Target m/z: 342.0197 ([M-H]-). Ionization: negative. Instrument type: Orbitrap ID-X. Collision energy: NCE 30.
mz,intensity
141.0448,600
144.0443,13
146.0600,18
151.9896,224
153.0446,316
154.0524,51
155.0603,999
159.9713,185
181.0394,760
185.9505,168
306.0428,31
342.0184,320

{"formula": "C17H11Cl2N3O", "precursor_ion": "C17H10Cl2N3O-", "fragments": "181.0394 C11H5N2O-, 155.0603 C10H7N2-, 141.0448 C9H5N2-", "rdbe": "13", "smiles": "N#Cc1cn(CC(=O)Nc2cccc(Cl)c2Cl)c2ccccc12"}
